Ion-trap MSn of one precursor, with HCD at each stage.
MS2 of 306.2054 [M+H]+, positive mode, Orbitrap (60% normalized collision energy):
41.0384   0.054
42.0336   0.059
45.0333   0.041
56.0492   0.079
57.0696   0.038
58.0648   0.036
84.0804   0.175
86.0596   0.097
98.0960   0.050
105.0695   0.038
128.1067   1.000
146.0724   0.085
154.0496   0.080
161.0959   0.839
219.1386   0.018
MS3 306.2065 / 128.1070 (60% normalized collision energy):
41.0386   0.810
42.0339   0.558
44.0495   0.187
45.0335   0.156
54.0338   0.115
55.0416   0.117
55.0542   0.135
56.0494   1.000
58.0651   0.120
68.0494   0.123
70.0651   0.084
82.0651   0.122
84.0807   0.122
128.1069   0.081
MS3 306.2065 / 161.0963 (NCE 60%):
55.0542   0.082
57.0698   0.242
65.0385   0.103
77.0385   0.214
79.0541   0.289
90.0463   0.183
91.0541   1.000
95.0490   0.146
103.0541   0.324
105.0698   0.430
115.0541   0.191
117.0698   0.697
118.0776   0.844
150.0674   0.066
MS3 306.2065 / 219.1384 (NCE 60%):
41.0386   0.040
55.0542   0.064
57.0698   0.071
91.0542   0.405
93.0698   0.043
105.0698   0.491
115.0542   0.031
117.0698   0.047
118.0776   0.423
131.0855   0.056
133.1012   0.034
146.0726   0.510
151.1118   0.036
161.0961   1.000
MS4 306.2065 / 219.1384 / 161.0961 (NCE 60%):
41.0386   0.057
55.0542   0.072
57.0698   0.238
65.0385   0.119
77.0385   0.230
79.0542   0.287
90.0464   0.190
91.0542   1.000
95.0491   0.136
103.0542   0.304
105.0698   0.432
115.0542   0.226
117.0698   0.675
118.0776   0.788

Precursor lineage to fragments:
C18H28NO3+, minus C11H14O2 gives C7H14NO+
C18H28NO3+, minus C7H15NO2 gives C11H13O+
C18H28NO3+, minus C4H9NO gives C14H19O2+, minus C3H6O gives C11H13O+
Formula	C18H27NO3
Smiles	CC(CN1CCOCC1)OC(=O)c1ccc(C(C)(C)C)cc1
